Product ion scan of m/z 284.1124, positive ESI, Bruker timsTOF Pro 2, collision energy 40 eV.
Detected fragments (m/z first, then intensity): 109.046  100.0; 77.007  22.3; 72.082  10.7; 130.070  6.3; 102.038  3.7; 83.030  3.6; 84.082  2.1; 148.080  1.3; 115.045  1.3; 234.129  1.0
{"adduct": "[M+H]+", "precursor_ion": "C14H19FNO2S+", "fragments": "130.070 C6H12NS+, 109.046 C7H6F+, 102.038 C4H8NS+, 77.007 C2H5OS+, 72.082 C4H10N+", "diagnostic_ions": "109.046 = fluorobenzyl", "formula": "C14H18FNO2S", "smiles": "CC1(C)CN(C(=O)Cc2cccc(F)c2)CCS1=O"}
